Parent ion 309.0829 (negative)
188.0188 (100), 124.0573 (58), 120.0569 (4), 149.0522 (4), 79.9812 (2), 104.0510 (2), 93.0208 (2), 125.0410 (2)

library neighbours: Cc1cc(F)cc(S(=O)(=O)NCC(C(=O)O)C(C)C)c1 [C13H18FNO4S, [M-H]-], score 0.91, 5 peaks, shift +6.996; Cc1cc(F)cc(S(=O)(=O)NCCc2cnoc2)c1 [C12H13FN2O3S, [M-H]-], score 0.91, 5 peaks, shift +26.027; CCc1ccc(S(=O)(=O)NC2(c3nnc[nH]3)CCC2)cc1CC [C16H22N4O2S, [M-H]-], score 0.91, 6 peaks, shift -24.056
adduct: [M-H]-
formula: C13H15FN4O2S
precursor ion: C13H14FN4O2S-
smiles: Cc1cc(F)cc(S(=O)(=O)NC2(c3nnc[nH]3)CCC2)c1
instrument: Bruker timsTOF Pro 2
collision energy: 40 eV
ccs: 165.8
